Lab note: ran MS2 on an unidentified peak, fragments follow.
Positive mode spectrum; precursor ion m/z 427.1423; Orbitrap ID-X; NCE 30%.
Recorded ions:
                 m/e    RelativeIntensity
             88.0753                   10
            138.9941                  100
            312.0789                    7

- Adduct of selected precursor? [M+H]+
- Anyone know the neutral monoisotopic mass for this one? 426.1346
- What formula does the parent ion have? C23H24ClN2O4+
- Composition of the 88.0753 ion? C4H10NO+
- Molecular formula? C23H23ClN2O4
- Which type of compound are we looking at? Benzoylindoles
- Canonical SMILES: COc1ccc2c(c1)c(CC(=O)N1CCOCC1)c(C)n2C(=O)c1ccc(Cl)cc1
